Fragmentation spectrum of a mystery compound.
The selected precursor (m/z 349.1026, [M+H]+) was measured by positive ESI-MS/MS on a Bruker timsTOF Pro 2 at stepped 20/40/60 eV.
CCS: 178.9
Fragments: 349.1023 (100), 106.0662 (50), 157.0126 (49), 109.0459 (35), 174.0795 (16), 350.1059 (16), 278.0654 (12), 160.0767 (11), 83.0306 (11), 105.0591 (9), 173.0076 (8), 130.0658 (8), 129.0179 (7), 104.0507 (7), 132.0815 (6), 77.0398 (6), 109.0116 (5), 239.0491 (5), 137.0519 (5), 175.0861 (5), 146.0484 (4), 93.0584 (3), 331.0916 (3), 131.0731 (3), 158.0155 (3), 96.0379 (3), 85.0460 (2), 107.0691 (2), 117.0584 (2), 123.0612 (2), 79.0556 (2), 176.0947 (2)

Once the [M+H]+ adduct is accounted for, M = 349.1026 - 1.0073 = 348.0953 Da.
Mass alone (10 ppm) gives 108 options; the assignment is C17H17FN2O3S, error +2.7 ppm, RDBE 10.
Which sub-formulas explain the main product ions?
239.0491 C10H11N2O3S+, loss of C7H7F
173.0076 C7H6FO2S+, loss of C10H12N2O
157.0126 C7H6FOS+, loss of C10H12N2O2
129.0179 C6H6FS+, loss of C11H12N2O3
109.0459 C7H6F+, loss of C10H12N2O3S; fluorobenzyl
Substructure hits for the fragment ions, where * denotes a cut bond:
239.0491 *S(=O)(=O)NC1CCN(c2ccccc2)C1=O
173.0076 *S(=O)(=O)c1c(C)cccc1F
109.0459 *c1c(C)cccc1F
Identified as Cc1cccc(F)c1S(=O)(=O)NC1CCN(c2ccccc2)C1=O (molecular formula C17H17FN2O3S).
